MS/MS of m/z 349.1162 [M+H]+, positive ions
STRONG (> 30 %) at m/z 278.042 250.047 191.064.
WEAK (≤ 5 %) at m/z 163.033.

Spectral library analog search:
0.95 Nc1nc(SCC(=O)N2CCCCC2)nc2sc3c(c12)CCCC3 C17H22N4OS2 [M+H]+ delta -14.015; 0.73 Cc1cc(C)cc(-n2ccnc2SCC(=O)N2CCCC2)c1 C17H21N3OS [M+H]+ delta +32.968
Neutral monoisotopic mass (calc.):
348.1079
Formulas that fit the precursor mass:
C10H22FN2O8P (-2.5 ppm), C16H20N4OS2 (+3.1 ppm), C11H21FO11 (+6.1 ppm), C9H17FN10S2 (+7.5 ppm); 98 CHNOPSFCl formulas within 10 ppm
What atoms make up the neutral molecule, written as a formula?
C16H20N4OS2
Precursor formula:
C16H21N4OS2+
Annotate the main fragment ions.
278.042 C12H12N3OS2+; 250.047 C11H12N3S2+; 191.064 C10H11N2S+
Identify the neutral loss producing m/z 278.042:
C4H9N
Functional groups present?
amide, thioether, thiophene, pyrimidine
Assigned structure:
Nc1nc(SCC(=O)NCC2CC2)nc2sc3c(c12)CCCC3
MS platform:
Bruker timsTOF Pro 2
Collision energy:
40 eV
Collision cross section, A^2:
186.4
